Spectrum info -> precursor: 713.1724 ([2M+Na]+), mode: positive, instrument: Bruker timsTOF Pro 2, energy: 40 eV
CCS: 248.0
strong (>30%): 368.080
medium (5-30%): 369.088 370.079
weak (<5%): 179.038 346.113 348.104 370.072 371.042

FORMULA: C14H20ClN3O3S
RDBE: 6
SMILES: CCS(=O)(=O)N(C)CC(=O)N1CCN(C)c2ccc(Cl)cc21
